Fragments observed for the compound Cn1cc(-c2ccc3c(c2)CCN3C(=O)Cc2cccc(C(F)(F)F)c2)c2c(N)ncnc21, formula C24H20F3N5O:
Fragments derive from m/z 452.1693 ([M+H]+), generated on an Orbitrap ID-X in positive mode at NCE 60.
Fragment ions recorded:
large: 238.1216,249.1138,264.1246,266.1403 | medium: 159.0417,222.1029,253.1087,265.1324,270.1116,452.1691 | small: 232.0868,237.1138,247.0979,248.1056,251.1172,392.1508
